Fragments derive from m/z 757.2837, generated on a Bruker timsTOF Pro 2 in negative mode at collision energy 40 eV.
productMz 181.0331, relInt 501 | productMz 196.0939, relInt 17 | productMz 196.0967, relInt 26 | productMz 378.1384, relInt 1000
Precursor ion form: [2M-H]-. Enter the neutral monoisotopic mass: 379.1453. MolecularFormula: C19H25NO5S. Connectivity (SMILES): CC1(C(=O)O)CCN(C(=O)CCS(=O)(=O)c2ccc3c(c2)CCC3)CC1.
